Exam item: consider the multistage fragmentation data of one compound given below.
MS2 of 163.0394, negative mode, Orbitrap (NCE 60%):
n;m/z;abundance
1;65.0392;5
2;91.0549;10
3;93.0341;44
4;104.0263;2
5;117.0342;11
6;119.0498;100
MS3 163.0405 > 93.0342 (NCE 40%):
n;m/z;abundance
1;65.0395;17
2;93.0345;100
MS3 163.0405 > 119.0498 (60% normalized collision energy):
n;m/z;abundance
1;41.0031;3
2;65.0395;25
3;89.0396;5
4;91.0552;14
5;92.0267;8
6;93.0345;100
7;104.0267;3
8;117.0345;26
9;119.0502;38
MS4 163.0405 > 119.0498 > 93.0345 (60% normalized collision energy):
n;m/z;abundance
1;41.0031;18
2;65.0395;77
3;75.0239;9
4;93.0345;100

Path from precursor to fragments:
C9H7O3- -(C3H2O2)-> C6H5O-
C9H7O3- -(CO2)-> C8H7O- -(C2H2)-> C6H5O-
Adduct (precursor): [M-H]-. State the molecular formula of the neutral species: C9H8O3. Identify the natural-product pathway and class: Shikimates and Phenylpropanoids; Phenylpropanoids (C6-C3). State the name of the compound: p-coumaric acid. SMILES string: C(=Cc1ccc(O)cc1)C(=O)O. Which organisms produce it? Olea europaea, Vitis vinifera, Malus pumila, Malus domestica and others.
